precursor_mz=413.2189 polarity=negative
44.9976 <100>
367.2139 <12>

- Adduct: [M+HCOO]-
- How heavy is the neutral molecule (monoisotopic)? 368.2212
- Empirical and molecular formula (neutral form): C21H28N4O2
- Which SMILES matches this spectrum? C(C)(C)(C)n1cc(C(=O)N2CCC(NC(=O)c3ccccc3C)CC2)cn1
- Which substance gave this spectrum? N-[1-(1-tert-butyl-1H-pyrazole-4-carbonyl)piperidin-4-yl]-2-methylbenzamide
- Instrument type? Orbitrap ID-X
- Which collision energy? 20% (normalized)
